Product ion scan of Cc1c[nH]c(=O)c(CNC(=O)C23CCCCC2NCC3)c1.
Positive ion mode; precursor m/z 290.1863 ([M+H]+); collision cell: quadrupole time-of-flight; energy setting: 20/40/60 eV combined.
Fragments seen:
Tall: [124.113,290.187]
Medium: [95.086,122.061,169.134]
Short: [82.065,94.066,122.097,139.087,152.108,272.177]
